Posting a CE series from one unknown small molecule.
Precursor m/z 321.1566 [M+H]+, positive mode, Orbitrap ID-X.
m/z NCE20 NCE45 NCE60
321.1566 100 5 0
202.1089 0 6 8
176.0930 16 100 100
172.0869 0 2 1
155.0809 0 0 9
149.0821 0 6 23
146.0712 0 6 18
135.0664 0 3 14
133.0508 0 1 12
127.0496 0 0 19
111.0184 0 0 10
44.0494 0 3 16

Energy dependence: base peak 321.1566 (C16H17N8+) at low CE -> 176.0930 (C8H10N5+) at high CE.
1. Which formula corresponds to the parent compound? C16H16N8
2. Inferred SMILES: Cn1cnc2c(N3CCN(c4cnccc4C#N)CC3)ncnc21
